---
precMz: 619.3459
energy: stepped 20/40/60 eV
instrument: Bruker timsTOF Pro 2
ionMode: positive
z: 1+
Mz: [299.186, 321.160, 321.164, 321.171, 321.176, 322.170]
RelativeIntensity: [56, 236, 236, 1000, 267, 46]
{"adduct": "[2M+Na]+", "formula": "C17H22N4O", "precursor_ion": "C34H44N8NaO2+"}
